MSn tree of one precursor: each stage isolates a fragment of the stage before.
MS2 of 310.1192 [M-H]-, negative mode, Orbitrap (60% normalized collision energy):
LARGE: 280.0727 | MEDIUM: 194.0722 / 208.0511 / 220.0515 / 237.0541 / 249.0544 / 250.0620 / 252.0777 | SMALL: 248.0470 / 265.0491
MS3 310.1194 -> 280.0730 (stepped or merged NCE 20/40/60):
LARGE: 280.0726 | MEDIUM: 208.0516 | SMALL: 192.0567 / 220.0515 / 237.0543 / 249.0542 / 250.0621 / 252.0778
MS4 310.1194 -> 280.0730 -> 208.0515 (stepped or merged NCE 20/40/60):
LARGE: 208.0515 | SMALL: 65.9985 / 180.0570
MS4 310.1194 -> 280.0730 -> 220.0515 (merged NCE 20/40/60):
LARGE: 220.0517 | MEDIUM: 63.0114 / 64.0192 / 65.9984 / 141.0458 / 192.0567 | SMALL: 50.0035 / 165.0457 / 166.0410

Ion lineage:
C17H16N3O3- -(C2H6)-> C15H10N3O3-
Formula: C17H17N3O3
Smiles: COc1cc(Nc2ncnc3ccccc23)cc(OC)c1OC
